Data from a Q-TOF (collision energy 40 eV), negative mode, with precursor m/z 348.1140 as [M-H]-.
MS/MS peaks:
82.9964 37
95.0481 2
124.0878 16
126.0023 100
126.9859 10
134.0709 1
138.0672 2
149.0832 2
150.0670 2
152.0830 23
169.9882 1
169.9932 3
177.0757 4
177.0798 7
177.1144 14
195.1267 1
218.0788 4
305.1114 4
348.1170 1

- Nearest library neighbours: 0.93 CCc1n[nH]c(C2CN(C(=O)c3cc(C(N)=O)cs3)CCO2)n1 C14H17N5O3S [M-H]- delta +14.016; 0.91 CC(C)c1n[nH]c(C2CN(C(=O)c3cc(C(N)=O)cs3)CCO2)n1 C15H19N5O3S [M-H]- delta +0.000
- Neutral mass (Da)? 349.1209
- Possible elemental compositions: C15H19N5O3S (+1.2 ppm), C13H21F2N5S2 (+1.8 ppm), C12H26ClF2N3S2 (-3.4 ppm), C9H21F2N5O5S (-5.4 ppm), C15H16FN5O4 (+7.6 ppm); 78 CHNOPSFCl formulas within 10 ppm
- What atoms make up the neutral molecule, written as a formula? C15H19N5O3S
- Major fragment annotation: 177.1144 C9H13N4-, 152.0830 C7H10N3O-, 126.0023 C5H4NOS-, 124.0878 C6H10N3-, 82.9964 C4H3S-
- What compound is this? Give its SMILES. CCCc1n[nH]c(C2CN(C(=O)c3cc(C(N)=O)cs3)CCO2)n1
